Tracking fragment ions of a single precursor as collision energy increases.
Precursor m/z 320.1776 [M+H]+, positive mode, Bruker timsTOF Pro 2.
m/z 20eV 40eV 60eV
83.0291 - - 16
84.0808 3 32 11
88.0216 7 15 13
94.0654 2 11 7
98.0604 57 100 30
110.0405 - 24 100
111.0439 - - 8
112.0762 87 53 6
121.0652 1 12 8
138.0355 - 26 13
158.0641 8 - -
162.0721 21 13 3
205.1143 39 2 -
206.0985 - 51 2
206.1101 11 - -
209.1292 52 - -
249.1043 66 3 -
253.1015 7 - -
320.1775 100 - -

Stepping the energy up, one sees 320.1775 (C17H23FN3O2+) lose its lead to 110.0405 (C6H5FN+).
Question: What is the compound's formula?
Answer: C17H22FN3O2
Question: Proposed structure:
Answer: O=C(Nc1ccc(F)cc1)C1CCN(C(=O)N2CCCC2)CC1
